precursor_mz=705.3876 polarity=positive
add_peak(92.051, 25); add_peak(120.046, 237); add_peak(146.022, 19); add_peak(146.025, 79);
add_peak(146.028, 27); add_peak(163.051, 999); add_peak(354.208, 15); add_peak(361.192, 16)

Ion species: [2M+H]+
State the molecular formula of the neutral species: C20H24N4O2
Which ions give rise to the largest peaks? 163.051 C8H7N2O2+, 146.025 C8H4NO2+, 120.046 C7H6NO+
Name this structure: {4-[4-(2,3-dimethylphenyl)piperazine-1-carbonyl]phenyl}urea
Please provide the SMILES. Cc1cccc(N2CCN(C(=O)c3ccc(NC(N)=O)cc3)CC2)c1C
Which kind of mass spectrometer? Bruker timsTOF Pro 2
CE: 60 eV
CCS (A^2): 287.5
